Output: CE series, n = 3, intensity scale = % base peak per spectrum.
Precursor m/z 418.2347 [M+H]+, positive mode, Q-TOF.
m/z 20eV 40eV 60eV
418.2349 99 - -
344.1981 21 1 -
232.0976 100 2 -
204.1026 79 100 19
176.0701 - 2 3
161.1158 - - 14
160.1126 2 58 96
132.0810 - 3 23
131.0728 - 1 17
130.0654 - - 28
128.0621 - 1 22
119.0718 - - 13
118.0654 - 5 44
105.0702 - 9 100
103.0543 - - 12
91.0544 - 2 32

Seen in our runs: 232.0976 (C13H14NO3+) tops the low-energy scan, 105.0702 (C8H9+) tops the high-energy scan.
1. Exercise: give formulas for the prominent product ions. 344.1981 C19H26N3O3+, 232.0976 C13H14NO3+, 204.1026 C12H14NO2+, 160.1126 C11H14N+, 132.0810 C9H10N+, 131.0728 C9H9N+, 130.0654 C9H8N+, 128.0621 C10H8+
2. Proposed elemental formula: C22H31N3O5
3. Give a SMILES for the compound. COC(=O)CC(C)N1CCN(C(=O)C(Cc2ccccc2)N2CCCOC2=O)CC1
4. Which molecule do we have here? methyl 3-{4-[2-(2-oxo-1,3-oxazinan-3-yl)-3-phenylpropanoyl]piperazin-1-yl}butanoate
